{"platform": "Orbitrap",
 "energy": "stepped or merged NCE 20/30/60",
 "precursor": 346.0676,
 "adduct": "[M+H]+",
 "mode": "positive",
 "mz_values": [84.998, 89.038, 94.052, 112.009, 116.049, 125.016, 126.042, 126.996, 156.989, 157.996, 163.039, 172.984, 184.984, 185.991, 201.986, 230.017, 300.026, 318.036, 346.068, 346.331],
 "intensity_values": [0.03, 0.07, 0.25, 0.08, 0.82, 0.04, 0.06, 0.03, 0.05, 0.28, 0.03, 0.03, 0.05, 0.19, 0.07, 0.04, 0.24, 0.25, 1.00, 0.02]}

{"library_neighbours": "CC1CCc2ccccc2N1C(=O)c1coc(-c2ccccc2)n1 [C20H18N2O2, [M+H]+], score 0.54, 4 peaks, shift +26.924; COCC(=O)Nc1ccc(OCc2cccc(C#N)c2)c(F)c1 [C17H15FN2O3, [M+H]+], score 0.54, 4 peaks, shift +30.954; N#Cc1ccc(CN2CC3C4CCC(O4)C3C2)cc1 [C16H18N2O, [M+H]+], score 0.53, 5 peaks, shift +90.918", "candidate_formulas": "C16H15N3O2S2 (-0.7 ppm), C12H12FN3O8 (-1.5 ppm), C17H16NO3PS (+4.3 ppm), C9H17F5NO3PS (+4.7 ppm); 54 CHNOPSFCl formulas within 5 ppm", "formula": "C16H15N3O2S2", "fragments": "318.036 C14H12N3O2S2+, 300.026 C14H10N3OS2+, 201.986 C6H6N2O2S2+, 185.991 C6H6N2OS2+, 157.996 C5H6N2S2+, 156.989 C5H5N2S2+, 116.049 C8H6N+, 89.038 C7H5+", "groups": "ester; nitrile; thioether; benzene ring; pyrimidine", "smiles": "CCOC(=O)c1cnc(SC)nc1SCc1ccc(C#N)cc1"}
